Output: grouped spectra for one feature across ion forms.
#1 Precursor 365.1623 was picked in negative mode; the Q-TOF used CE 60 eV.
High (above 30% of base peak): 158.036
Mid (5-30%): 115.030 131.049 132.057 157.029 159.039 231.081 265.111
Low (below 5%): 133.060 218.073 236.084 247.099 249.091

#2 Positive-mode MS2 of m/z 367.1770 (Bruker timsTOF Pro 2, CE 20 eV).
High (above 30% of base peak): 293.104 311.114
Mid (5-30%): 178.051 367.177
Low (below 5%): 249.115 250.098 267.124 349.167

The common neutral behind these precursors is 366.1696 from 365.1623 as [M-H]-, 366.1697 from 367.1770 as [M+H]+.
Question: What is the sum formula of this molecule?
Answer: C20H22N4O3
Question: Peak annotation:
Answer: from the [M-H]- precursor, 265.111 C15H13N4O-, 218.073 C14H8N3-, 158.036 C8H4N3O-, 132.057 C7H6N3-, 115.030 C7H3N2-
Question: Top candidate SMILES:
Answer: CC(C)(C)OC(=O)NCc1ccc(C(=O)Nc2cccc3cn[nH]c23)cc1
